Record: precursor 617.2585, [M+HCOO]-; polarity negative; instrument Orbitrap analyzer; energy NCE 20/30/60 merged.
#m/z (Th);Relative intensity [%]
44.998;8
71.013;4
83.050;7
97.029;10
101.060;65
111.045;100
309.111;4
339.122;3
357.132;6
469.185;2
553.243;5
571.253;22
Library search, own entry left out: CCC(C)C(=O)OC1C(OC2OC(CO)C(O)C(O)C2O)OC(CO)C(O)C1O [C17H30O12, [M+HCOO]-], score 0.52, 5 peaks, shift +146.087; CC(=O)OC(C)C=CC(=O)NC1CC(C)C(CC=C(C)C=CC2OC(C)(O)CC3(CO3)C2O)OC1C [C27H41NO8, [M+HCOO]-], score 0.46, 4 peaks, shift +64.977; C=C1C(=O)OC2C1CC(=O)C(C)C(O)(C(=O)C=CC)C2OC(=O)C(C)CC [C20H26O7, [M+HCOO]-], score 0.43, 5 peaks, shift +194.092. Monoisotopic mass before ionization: 572.2621. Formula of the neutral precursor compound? C31H40O10. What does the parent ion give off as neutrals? CH2O2 (formic acid from the adduct) to 571.253. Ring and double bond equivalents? 12. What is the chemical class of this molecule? Prenol lipids / Triterpenoids. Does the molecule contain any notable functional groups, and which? ester; ketone; alcohol; furan; epoxide; steroid-type tetracycle. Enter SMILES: CCC(C)C(=O)OC1CC(O)C23C4OCC5(C(O)CC2C1(C)C(O)O4)C3C(=O)CC1(C)C(c2ccoc2)CC2OC215.
